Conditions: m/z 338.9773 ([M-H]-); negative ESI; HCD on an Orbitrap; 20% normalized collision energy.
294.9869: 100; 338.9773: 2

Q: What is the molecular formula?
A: C14H10Cl2N2O2S
Q: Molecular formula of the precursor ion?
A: C14H9Cl2N2O2S-
Q: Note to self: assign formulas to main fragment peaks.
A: 294.9869 C13H9Cl2N2S-
Q: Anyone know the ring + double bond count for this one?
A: 10
Q: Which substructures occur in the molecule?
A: carboxylic acid, benzene ring, thiophene, pyrazole, aryl chloride
Q: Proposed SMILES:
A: n1c(C)c2cc(C(=O)O)sc2n1Cc1ccc(Cl)cc1Cl
